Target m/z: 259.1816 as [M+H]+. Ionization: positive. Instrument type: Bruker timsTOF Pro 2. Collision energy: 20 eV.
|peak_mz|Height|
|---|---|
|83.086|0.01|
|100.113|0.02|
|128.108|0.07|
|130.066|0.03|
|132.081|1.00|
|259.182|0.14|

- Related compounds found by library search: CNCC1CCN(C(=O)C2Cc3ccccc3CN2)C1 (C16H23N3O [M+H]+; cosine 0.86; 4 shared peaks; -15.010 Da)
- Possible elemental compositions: C13H23FN2O2 (-0.1 ppm), C16H22N2O (+4.3 ppm), C6H20F2N8O (+5.8 ppm), C11H22F4N2 (+9.3 ppm); 7 CHNOPSFCl formulas within 10 ppm
- Suggest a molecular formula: C16H22N2O
- Major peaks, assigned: 132.081 C9H10N+, 130.066 C9H8N+, 128.108 C7H14NO+
- Deduced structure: CC(CC1CC1)NC(=O)C1Cc2ccccc2CN1
- What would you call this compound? N-(1-cyclopropylpropan-2-yl)-1,2,3,4-tetrahydroisoquinoline-3-carboxamide
